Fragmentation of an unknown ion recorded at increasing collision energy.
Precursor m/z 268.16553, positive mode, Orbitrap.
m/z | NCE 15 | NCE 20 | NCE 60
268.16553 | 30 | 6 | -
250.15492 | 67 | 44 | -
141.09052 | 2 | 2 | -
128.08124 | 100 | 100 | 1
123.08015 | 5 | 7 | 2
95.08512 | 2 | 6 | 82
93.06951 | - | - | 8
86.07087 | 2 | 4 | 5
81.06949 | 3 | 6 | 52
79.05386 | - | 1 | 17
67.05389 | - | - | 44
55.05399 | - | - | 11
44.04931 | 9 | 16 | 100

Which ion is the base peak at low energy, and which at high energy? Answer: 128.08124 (C5H10N3O+) and 44.04931 (C2H6N+), respectively.
1. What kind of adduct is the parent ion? [M+H]+
2. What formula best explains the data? C13H21N3O3
3. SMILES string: CN(Cc1noc(C)n1)C(=O)CC1CCCCC1O
